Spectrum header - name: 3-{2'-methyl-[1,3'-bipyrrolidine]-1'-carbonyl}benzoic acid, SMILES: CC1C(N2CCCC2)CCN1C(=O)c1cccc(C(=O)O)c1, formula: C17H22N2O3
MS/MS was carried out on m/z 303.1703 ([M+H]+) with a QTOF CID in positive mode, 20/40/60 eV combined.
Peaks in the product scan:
93.0337 22 C6H5O+
121.0290 261 C7H5O2+
138.1282 132 C9H16N+
149.0241 999 C8H5O3+
232.0975 234 C13H14NO3+
275.1400 70 C15H19N2O3+
303.1715 854 C17H23N2O3+
Ion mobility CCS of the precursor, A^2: 172.3
